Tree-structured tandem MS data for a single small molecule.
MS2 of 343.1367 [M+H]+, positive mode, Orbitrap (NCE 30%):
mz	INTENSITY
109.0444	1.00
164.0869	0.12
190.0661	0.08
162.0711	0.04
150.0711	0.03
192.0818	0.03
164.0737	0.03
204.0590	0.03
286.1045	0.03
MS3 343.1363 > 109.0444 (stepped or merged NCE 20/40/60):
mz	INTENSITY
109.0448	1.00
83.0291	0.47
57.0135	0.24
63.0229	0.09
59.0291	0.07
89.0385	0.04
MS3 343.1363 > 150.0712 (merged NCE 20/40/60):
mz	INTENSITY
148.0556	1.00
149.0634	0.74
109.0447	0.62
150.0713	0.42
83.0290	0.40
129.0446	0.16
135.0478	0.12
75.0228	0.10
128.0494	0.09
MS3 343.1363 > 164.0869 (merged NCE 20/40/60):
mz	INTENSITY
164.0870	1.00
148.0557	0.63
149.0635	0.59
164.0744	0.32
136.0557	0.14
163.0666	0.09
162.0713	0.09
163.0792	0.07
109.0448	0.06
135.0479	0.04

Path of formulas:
C18H17F2N4O+ -(C11H11FN4O)-> C7H6F+
formula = C18H16F2N4O
smiles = Cc1ccc(F)cc1-n1nnc(C(=O)NCc2ccccc2F)c1C
